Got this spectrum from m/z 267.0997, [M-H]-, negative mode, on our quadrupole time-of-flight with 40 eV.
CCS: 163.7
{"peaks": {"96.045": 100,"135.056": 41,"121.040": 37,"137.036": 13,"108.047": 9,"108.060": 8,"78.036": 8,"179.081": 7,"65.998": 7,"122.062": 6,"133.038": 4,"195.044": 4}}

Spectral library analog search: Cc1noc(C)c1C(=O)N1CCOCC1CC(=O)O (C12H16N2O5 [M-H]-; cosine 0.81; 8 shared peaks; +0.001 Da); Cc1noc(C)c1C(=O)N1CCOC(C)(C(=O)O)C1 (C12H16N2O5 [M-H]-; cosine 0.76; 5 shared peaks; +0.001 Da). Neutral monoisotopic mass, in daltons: 268.1059. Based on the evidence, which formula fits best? C12H16N2O5. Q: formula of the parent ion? C12H15N2O5-. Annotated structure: Cc1noc(C)c1C(=O)N1CC(C)OC(C(=O)O)C1.
